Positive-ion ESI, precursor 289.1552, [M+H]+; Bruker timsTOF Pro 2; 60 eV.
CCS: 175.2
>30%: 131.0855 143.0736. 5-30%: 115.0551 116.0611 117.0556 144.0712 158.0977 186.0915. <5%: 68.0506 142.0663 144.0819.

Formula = C16H20N2O3
Name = (3R,4R)-1-[6-(propan-2-yl)-1H-indole-2-carbonyl]pyrrolidine-3,4-diol
Smiles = CC(C)c1ccc2cc(C(=O)N3CC(O)C(O)C3)[nH]c2c1
